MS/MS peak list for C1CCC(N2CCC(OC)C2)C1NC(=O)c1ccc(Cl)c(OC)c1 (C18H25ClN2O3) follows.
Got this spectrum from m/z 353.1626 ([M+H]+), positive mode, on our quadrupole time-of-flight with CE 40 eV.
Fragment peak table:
[128.0030, 6; 141.0109, 7; 143.0269, 26; 168.1389, 3; 169.0057, 100; 186.0327, 46; 252.0793, 31]
Ion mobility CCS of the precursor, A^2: 186.5
